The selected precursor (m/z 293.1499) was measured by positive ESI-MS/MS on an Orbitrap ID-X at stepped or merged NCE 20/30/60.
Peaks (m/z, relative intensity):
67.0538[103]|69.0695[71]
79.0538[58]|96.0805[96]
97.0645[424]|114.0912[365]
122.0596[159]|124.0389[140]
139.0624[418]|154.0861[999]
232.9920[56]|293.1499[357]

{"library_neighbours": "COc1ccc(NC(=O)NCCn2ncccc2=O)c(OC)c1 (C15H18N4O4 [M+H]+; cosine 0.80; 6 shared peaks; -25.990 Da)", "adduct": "[M+H-H2O]+", "formula": "C15H22N2O5", "groups": "alcohol; methoxy; urea; benzene ring", "smiles": "COc1ccc(NC(=O)NCC2(O)CCOCC2)c(OC)c1"}
